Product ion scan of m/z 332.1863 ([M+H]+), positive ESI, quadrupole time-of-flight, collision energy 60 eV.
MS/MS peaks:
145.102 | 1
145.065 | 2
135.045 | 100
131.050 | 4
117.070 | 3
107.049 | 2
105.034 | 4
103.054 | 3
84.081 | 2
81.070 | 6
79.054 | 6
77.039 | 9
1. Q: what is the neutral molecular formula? C19H25NO4
2. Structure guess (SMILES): O=C(N1CCC(O)CC1)C1(c2ccc3c(c2)OCO3)CCCCC1
3. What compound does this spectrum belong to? 1-[1-(1,3-dioxaindan-5-yl)cyclohexanecarbonyl]piperidin-4-ol
